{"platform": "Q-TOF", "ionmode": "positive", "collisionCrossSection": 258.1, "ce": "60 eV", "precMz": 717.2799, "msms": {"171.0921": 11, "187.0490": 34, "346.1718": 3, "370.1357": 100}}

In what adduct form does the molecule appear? [2M+Na]+. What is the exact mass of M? 347.1457. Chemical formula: C15H20F3N3O3. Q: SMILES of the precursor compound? CCC1(C(F)(F)F)CN(C(=O)Nc2nc(C)ccc2OC)CCO1.
